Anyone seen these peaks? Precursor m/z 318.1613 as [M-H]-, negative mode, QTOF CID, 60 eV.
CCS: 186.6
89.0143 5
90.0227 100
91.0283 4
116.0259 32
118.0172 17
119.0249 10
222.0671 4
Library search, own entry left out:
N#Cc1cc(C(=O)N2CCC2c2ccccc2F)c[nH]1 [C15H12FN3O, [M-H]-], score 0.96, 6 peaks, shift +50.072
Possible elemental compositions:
C20H21N3O (+0.4 ppm), C12H25N5O3S (+2.4 ppm), C19H26ClNO (-5.4 ppm), C13H26N3O4P (+7.8 ppm), C12H22FN5O4 (+9.4 ppm); 22 CHNOPSFCl formulas within 10 ppm
Give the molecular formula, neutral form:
C20H21N3O
Report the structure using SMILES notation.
N#Cc1cc(C(=O)N2CC3(CCCCC3)C2c2ccccc2)c[nH]1
